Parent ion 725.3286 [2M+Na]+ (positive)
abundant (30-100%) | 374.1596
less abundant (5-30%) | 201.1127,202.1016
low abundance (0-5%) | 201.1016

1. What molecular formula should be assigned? C19H21N5O2
2. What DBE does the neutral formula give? 12
3. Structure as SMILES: CNC(=O)c1ccc(CN(C)Cc2c(O)nnn2-c2ccccc2)cc1
4. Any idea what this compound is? 4-({[(4-hydroxy-1-phenyl-1H-1,2,3-triazol-5-yl)methyl](methyl)amino}methyl)-N-methylbenzamide
5. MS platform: Bruker timsTOF Pro 2
6. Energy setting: 20 eV
7. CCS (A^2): 263.8
